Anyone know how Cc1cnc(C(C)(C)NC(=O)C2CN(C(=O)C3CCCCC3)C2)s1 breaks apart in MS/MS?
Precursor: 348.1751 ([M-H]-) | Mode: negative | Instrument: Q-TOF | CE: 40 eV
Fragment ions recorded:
BEGIN PEAKS
(166.1227, 7) = C10H16NO-
(126.0922, 6) = C7H12NO-
(98.0073, 100) = C4H4NS-
END PEAKS
